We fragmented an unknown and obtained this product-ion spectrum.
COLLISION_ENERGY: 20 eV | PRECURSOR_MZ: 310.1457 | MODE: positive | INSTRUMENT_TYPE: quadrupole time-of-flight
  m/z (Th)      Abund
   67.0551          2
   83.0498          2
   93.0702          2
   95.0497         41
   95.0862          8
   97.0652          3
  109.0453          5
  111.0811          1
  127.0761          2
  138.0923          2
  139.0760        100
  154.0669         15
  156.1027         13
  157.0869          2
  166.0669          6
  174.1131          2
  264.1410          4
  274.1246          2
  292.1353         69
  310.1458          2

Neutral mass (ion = [M+H]+): 310.1457 - 1.0073 = 309.1384 Da.
Formula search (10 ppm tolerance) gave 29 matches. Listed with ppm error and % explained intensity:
C9H20FN7O2S +0.3 ppm, 96%
C16H20FNO4 +2.5 ppm, 98%
C10H21FN5O3P +5.9 ppm, 96%
C11H23N3O5S +8.4 ppm, 96%
Coverage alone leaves C16H20FNO4 and C11H23N3O5S tied. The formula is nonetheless C16H20FNO4 (+2.5 ppm, RDBE 7).
Main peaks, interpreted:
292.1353 C16H19FNO3+, loss of water (H2O)
166.0669 C9H9FNO+, loss of C7H12O3
156.1027 C8H14NO2+, loss of C8H7FO2
154.0669 C8H9FNO+, loss of C8H12O3
95.0862 C7H11+, loss of C9H10FNO4
Give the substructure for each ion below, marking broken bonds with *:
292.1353 *C(=O)C(CNC(=O)Cc1ccccc1F)C1CCOCC1
166.0669 *CNC(=O)Cc1ccccc1F
154.0669 *NC(=O)Cc1ccccc1F
Identified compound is 3-[2-(2-fluorophenyl)acetamido]-2-(oxan-4-yl)propanoic acid; C16H20FNO4; O=C(Cc1ccccc1F)NCC(C(=O)O)C1CCOCC1
Remember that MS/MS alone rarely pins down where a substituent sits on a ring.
